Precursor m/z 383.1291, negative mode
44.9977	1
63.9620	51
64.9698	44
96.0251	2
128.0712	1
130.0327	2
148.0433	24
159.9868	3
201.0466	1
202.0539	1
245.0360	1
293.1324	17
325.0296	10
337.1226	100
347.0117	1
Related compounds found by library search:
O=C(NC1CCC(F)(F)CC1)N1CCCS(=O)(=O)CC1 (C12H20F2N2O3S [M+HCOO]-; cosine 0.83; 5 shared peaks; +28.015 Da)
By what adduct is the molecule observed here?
[M+HCOO]-
Based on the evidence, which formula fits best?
C16H22N2O4S
Key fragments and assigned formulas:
337.1226 C16H21N2O4S-, 293.1324 C15H21N2O2S-, 64.9698 HO2S-, 63.9620 O2S-
Determine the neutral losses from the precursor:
CH2O2 (formic acid from the adduct) to 337.1226
What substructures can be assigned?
carboxylic acid, sulfonamide, benzene ring, piperidine
Structure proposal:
C1CC1N(Cc1ccccc1)S(=O)(=O)N1CCCC(C(=O)O)C1
Which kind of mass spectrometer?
Orbitrap ID-X
Energy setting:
stepped or merged NCE 15/20/60
